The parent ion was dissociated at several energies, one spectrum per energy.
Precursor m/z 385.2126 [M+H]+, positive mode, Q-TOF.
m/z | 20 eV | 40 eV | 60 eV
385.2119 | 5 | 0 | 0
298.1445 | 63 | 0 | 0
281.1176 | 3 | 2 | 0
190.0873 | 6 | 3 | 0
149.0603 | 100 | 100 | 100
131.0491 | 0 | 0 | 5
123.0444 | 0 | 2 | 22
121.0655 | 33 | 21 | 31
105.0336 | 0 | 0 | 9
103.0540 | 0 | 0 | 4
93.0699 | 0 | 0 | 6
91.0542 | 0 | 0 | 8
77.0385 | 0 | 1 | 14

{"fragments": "298.1445 C18H20NO3+; 149.0603 C9H9O2+; 123.0444 C7H7O2+; 121.0655 C8H9O+; 77.0385 C6H5+", "formula": "C22H28N2O4", "name": "[(2,3-dihydro-1,4-benzodioxin-6-yl)methyl][2-(4-methoxyphenyl)-2-(morpholin-4-yl)ethyl]amine", "smiles": "COc1ccc(C(CNCc2ccc3c(c2)OCCO3)N2CCOCC2)cc1"}
